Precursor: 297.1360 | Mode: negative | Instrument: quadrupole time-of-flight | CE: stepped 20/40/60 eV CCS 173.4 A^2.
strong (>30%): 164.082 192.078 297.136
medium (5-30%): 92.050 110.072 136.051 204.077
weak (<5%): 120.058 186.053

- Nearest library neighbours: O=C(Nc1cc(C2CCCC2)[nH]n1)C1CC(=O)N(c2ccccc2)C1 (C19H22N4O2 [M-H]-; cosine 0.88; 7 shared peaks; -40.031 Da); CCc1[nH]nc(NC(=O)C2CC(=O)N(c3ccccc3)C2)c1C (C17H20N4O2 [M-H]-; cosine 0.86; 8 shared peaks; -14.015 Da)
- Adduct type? [M-H]-
- What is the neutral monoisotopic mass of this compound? 298.1430
- What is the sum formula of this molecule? C16H18N4O2
- Main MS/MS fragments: 192.078 C9H10N3O2-; 164.082 C8H10N3O-; 136.051 C6H6N3O-
- What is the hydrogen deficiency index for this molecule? 10
- Substructures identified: amide, lactam, benzene ring, pyrazole
- Give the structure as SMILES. Cc1n[nH]c(C)c1NC(=O)C1CC(=O)N(c2ccccc2)C1
